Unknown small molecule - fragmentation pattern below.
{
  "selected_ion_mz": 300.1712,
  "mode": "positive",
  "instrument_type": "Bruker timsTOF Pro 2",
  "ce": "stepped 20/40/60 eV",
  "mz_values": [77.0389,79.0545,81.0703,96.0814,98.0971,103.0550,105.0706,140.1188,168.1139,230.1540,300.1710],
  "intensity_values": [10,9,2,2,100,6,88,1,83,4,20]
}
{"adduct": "[M+H]+", "formula": "C17H21N3O2", "smiles": "c1c(C)cccc1CC(=O)N1CCCCCC1c1ncon1"}
